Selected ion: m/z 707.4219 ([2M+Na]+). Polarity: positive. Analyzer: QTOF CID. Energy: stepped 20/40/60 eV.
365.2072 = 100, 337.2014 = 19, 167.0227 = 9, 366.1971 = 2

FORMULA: C18H26N6O
FRAGMENTS: 365.2072 C18H26N6NaO+
SMILES: CC(C)(C)CCN1CCN(C(=O)c2ccccc2-n2cnnn2)CC1
